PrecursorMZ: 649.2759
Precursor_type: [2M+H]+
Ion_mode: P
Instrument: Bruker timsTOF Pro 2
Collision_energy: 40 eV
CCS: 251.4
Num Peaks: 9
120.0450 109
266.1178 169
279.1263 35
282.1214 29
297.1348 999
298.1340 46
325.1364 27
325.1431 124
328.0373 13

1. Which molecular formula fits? C16H16N6O2
2. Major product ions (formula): 120.0450 C7H6NO+
3. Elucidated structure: COc1ccc(NC(=O)c2ccc(C)nc2)cc1-n1nnnc1C
